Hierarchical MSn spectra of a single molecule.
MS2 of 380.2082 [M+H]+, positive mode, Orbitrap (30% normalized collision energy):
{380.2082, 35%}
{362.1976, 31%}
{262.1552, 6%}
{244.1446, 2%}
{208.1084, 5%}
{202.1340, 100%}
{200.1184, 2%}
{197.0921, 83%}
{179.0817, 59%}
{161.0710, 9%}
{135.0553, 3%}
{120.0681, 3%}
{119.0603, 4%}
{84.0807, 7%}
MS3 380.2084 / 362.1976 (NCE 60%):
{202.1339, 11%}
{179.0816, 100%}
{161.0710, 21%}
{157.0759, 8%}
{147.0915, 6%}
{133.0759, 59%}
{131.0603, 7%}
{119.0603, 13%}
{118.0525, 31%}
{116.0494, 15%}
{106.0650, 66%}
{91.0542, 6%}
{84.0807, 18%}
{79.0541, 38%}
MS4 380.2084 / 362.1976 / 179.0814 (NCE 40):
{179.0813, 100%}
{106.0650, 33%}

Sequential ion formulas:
C21H26N5O2+, minus H2O gives C21H24N5O+
Q: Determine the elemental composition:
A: C21H25N5O2
Q: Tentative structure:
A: CC1Cc2c(C(=O)N3CCC(c4c[nH]c5ncccc45)CC3)n[nH]c2C(C)O1
